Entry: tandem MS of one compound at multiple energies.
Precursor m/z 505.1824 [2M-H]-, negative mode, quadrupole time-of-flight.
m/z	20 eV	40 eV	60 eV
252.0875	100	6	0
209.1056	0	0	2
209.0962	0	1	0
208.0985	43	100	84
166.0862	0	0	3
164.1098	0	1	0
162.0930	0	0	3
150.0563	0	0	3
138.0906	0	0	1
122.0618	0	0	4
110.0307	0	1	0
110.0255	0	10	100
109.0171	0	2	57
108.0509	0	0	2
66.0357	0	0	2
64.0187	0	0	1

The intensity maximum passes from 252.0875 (C12H14NO5-) at low energy to 110.0255 (C5H4NO2-) at high energy.
{"fragments": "252.0875 C12H14NO5-; 208.0985 C11H14NO3-; 110.0255 C5H4NO2-; 109.0171 C5H3NO2-", "formula": "C12H15NO5", "smiles": "CC(NC(=O)c1ccc(C(=O)O)o1)C1CCCO1"}
